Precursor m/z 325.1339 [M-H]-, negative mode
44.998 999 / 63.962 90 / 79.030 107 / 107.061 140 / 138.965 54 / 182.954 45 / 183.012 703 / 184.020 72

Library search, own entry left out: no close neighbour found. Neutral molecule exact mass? 326.1413. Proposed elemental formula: C14H22N4O3S. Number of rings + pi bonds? 6. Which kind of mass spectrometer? Orbitrap ID-X. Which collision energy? NCE 60.
